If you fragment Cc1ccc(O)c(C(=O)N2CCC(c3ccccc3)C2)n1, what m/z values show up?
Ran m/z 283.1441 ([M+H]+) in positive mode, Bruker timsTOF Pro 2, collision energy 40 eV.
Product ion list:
M/Z  height  Ion
80.050  15  C5H6N+
91.055  10  C7H7+
108.045  100  C6H6NO+
116.063  2  C9H8+
126.055  2
129.070  3  C10H9+
131.087  21  C10H11+
136.040  18  C7H6NO2+
148.113  19  C10H14N+
